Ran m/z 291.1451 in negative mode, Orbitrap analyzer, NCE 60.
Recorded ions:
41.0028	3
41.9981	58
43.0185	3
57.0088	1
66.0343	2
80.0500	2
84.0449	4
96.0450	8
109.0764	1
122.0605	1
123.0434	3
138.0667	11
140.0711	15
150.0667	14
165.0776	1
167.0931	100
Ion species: [M-H]-
Computed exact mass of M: 292.1535
Candidate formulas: C9H20F4N4O2 (+0.5 ppm), C9H21ClN8O (-1.1 ppm), C14H28O2S2 (-2.4 ppm), C14H20N4O3 (-4.0 ppm); 9 CHNOPSFCl formulas within 5 ppm
What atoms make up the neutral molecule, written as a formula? C14H20N4O3
Which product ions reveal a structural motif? 41.9981 = cyanate
Index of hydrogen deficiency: 7
Proposed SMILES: O=C(C1CC2CCC1O2)N1CCC(c2n[nH]c(=O)[nH]2)CC1
